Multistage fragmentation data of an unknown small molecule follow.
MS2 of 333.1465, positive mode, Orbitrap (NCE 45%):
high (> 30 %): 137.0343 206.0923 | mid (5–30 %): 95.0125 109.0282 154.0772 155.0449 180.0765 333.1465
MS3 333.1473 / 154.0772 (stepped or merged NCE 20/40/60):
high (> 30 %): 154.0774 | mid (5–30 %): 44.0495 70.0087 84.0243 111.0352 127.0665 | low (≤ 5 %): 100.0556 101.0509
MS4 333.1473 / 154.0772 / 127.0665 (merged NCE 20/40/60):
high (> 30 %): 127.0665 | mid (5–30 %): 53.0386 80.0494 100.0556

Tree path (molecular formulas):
C15H18FN6O2+, minus C8H9N3O2 gives C7H9FN3+, minus CHN gives C6H8FN2+
adduct	[M+H]+
formula	C15H17FN6O2
smiles	Cc1ncnc(N2CCN(C(=O)c3ccc(=O)n(C)n3)CC2)c1F
